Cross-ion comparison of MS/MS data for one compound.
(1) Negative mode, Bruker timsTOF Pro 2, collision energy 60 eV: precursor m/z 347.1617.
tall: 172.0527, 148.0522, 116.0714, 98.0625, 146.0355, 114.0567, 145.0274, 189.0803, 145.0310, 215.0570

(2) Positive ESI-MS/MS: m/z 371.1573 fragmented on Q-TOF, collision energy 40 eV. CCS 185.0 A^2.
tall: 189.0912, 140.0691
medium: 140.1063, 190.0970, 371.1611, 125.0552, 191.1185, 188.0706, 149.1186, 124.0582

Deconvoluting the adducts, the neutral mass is 348.1690 from 347.1617 as [M-H]-; 348.1681 from 371.1573 as [M+Na]+.
Question: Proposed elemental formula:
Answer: C18H24N2O5
Question: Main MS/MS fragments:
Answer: from the [M+Na]+ precursor, 189.0912 C12H13O2+, 188.0706 C11H10NO2+, 140.0691 C5H11NNaO2+
Question: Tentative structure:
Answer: C1C(O)CC(CO)N1C(=O)NC(C)c1oc2ccc(OC)cc2c1C
